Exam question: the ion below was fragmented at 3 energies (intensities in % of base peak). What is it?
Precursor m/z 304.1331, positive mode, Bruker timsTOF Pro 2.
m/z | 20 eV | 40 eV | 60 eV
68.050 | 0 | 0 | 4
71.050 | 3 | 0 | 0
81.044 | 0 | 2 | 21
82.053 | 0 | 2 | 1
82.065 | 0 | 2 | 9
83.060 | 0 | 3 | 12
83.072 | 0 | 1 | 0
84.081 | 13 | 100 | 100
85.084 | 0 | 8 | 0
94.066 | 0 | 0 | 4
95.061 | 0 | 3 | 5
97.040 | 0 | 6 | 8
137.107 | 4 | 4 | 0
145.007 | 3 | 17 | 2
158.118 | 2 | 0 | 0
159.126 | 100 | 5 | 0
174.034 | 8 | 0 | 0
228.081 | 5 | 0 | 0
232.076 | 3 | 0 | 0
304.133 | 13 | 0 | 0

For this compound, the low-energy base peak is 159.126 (C8H17NO2+) and the high-energy base peak is 84.081 (C5H10N+).
Q: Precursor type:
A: [M+H]+
Q: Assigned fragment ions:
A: 159.126 C8H17NO2+, 145.007 C4H5N2O2S+, 84.081 C5H10N+, 83.060 C4H7N2+, 81.044 C4H5N2+
Q: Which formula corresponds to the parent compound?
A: C12H21N3O4S
Q: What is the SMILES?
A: COCC1CN(S(=O)(=O)c2ccnn2C)CC(C)(C)O1
